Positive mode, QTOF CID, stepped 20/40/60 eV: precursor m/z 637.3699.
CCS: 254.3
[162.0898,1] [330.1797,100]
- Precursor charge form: [2M+Na]+
- Formula: C16H25N3O3
- What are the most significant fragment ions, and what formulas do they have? 330.1797 C16H25N3NaO3+
- SMILES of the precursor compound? c1c(C(=O)N2CCCCC2CCC(=O)O)cnn1C(C)(C)C
- Identity: 3-[1-(1-tert-butyl-1H-pyrazole-4-carbonyl)piperidin-2-yl]propanoic acid
